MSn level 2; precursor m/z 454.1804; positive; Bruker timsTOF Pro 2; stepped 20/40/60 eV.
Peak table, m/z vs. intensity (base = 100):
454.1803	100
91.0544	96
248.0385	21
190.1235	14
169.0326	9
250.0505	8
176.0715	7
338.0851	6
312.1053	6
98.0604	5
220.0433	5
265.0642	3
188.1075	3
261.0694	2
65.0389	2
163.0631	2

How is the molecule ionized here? [M+H]+. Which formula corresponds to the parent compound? C24H27N3O4S. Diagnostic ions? 91.0544 = benzyl/tropylium. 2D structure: COc1ccc(-c2nc(C(=O)NCC3CN(Cc4ccccc4)CCO3)cs2)cc1OC.
